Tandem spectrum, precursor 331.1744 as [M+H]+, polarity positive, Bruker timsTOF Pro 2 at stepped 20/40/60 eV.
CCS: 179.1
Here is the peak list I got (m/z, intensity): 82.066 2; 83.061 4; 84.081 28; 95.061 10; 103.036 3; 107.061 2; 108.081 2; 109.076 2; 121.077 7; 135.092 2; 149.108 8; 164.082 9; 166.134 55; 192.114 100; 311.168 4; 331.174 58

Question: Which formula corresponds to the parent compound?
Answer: C15H21F3N4O
Question: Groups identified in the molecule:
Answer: urea; piperidine; pyrazole; trifluoromethyl
Question: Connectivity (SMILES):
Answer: Cn1nccc1C1CCN(C(=O)NCC2(C(F)(F)F)CC2)CC1
